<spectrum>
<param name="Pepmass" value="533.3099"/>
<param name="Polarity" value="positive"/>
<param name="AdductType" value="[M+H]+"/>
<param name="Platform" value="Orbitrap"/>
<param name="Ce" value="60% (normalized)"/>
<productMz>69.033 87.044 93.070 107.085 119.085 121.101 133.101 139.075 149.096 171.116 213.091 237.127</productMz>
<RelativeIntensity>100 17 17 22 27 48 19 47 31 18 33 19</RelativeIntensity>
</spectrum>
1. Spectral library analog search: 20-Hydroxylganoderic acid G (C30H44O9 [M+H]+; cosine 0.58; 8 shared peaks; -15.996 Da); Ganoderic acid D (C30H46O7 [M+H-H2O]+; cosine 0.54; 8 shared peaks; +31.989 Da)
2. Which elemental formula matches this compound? C30H44O8
3. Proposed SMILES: CC(CC(=O)CC(C)C1CC(=O)C2(C)C3=C(C(=O)C(O)C12C)C1(C)CCC(O)C(C)(C)C1CC3O)C(=O)O
4. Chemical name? Ganoderic Acid G
5. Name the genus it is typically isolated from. Ganoderma
